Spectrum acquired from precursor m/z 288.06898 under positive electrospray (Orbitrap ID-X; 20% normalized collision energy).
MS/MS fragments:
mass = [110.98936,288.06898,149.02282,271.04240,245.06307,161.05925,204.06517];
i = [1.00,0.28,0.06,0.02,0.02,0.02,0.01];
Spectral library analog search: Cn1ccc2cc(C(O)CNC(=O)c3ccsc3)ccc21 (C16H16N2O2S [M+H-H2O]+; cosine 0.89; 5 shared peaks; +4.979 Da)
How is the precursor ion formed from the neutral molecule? [M+H-H2O]+
Which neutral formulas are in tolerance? C15H15NO4S (+0.3 ppm), C13H9F2N5O2 (-0.5 ppm), C10H13ClF5N3 (+1.5 ppm), C9H16N5O3PS (+3.7 ppm), C12H13F2NO6 (+3.9 ppm); 28 CHNOPSFCl formulas within 5 ppm
Proposed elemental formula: C15H15NO4S
Fragment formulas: 149.02282 C8H5O3+; 110.98936 C5H3OS+
Sum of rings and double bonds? 9
Structural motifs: amide; alcohol; benzene ring; thiophene
Compound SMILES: CC(O)(CNC(=O)c1cccs1)c1ccc2c(c1)OCO2
